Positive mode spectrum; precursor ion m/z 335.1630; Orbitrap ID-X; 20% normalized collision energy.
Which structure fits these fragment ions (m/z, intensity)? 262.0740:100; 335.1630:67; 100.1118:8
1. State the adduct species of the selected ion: [M+H]+
2. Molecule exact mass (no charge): 334.1560
3. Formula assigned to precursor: C17H24ClN4O+
4. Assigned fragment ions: 262.0740 C13H13ClN3O+; 100.1118 C6H14N+
5. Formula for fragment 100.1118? C6H14N+
6. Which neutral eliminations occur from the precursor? C4H11N (diethylamine) to 262.0740
7. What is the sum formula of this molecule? C17H23ClN4O
8. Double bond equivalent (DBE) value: 8
9. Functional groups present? tertiary amine; benzene ring; aryl chloride
10. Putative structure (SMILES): CCN(CC)CCn1ncc(NCc2ccccc2)c(Cl)c1=O
